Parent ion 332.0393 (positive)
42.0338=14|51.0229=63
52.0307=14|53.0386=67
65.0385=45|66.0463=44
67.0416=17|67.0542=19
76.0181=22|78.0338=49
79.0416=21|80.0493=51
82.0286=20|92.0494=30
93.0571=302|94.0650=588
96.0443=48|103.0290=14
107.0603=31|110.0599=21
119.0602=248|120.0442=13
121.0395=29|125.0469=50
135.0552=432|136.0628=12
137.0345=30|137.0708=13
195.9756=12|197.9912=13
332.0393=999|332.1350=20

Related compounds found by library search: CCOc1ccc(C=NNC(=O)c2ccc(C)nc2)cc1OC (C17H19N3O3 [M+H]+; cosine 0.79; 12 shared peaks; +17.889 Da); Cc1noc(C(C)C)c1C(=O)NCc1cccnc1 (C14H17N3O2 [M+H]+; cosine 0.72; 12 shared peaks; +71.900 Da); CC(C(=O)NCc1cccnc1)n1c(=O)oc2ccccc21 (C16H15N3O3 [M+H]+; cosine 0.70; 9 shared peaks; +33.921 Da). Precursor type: [M+H]+. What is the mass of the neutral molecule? 331.0320. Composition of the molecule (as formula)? C15H14BrN3O. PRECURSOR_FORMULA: C15H15BrN3O+. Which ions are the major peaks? 135.0552 C7H7N2O+; 119.0602 C7H7N2+; 107.0603 C6H7N2+; 94.0650 C6H8N+; 93.0571 C6H7N+; 80.0493 C5H6N+; 78.0338 C5H4N+. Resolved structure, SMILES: CC(=NNC(=O)c1ccc(C)nc1)c1ccc(Br)cc1. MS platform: Orbitrap ID-X, MSn scans merged into one pseudo-MS2. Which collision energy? NCE 20/40/45/60 merged.
